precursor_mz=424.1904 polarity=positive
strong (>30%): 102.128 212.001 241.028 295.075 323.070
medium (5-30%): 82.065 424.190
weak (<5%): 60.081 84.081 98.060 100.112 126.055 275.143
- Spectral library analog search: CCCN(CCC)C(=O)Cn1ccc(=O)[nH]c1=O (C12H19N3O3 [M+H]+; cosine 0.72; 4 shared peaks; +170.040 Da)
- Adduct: [M+H]+
- Give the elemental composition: C20H29N3O5S
- The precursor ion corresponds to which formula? C20H30N3O5S+
- Interpreted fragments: 323.070 C14H15N2O5S+, 295.075 C13H15N2O4S+, 241.028 C9H9N2O4S+, 212.001 C8H6NO4S+, 102.128 C6H16N+, 82.065 C5H8N+
- Propose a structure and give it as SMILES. CCCN(CCC)C(=O)C1CCN(S(=O)(=O)c2ccc3c(c2)NC(=O)CO3)CC1
- Common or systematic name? 1-[(3-oxo-3,4-dihydro-2H-1,4-benzoxazin-6-yl)sulfonyl]-N,N-dipropylpiperidine-4-carboxamide
- Instrument: Orbitrap ID-X
- Energy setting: 30% (normalized)
